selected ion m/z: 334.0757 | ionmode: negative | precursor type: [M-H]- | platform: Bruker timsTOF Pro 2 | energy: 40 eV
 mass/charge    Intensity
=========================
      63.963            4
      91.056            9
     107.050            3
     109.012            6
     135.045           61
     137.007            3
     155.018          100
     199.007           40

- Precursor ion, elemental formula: C16H16NO5S-
- Write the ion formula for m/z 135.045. C8H7O2-
- Based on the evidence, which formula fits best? C16H17NO5S
- Structure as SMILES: CCc1ccc(O)c(NS(=O)(=O)c2ccc(C)c(C(=O)O)c2)c1
